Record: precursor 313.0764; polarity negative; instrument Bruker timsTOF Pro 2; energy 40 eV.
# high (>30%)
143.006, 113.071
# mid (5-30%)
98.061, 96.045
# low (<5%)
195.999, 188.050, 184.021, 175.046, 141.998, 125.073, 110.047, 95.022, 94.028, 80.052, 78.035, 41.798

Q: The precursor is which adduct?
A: [M-H]-
Q: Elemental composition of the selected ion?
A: C14H15ClFN2O3-
Q: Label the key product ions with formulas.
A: 143.006 C7H5ClF-, 113.071 C5H9N2O-, 98.061 C5H8NO-, 96.045 C5H6NO-
Q: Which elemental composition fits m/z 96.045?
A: C5H6NO-
Q: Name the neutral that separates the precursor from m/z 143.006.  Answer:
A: C7H10N2O3
Q: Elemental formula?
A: C14H16ClFN2O3
Q: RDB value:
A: 7
Q: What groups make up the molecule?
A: carboxylic acid; lactam; tertiary amine; benzene ring; aryl fluoride; aryl chloride
Q: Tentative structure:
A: CN(Cc1ccc(F)cc1Cl)C1CCN(CC(=O)O)C1=O
